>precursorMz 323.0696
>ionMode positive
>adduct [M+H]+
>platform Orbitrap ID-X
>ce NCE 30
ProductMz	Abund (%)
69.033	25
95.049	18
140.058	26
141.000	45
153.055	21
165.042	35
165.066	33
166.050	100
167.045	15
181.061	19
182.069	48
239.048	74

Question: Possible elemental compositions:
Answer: C14H14N2O5S (-0.1 ppm), C12H8F2N6O3 (-0.8 ppm), C13H20FO2PS2 (-1.0 ppm), C8H17Cl2FN4O4 (+3.8 ppm), C10H21F2O3PS2 (-4.5 ppm); 48 CHNOPSFCl formulas within 5 ppm
Question: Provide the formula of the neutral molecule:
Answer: C14H14N2O5S
Question: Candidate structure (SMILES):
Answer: c1(=O)oc(C)cc(O)c1C(C)=NNS(=O)(=O)c1ccccc1
